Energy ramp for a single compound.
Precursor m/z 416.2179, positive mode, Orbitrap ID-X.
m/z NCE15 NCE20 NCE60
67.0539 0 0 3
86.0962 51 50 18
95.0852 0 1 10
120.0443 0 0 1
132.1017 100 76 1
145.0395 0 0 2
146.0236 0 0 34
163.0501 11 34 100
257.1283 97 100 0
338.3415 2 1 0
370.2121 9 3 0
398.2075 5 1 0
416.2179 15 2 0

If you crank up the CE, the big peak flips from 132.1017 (C6H14NO2+) to 163.0501 (C8H7N2O2+).
1. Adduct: [M+H]+
2. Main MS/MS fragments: 257.1283 C15H17N2O2+; 163.0501 C8H7N2O2+; 146.0236 C8H4NO2+; 132.1017 C6H14NO2+; 95.0852 C7H11+; 86.0962 C5H12N+
3. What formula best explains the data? C22H29N3O5
4. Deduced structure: C(CC(C)C)(NC(=O)C1CCC(Cn2c(=O)[nH]c3ccccc3c2=O)CC1)C(=O)O
